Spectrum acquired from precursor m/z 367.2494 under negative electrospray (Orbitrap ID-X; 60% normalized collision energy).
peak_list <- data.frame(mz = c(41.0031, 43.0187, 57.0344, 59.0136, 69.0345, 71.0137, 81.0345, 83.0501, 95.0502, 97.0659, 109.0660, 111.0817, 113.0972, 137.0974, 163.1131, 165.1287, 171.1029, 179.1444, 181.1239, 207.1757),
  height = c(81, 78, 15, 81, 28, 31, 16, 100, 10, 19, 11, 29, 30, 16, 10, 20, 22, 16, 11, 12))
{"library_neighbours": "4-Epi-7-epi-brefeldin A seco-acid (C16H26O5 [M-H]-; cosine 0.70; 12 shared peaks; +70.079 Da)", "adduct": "[M-H]-", "formula": "C21H36O5", "diagnostic_ions": "59.0136 = acetate or sugar cross-ring ion", "class": "Fatty Acyls / Eicosanoids", "name": "Carboprost", "smiles": "CCCCCC(C)(O)C=CC1C(O)CC(O)C1CC=CCCCC(=O)O"}
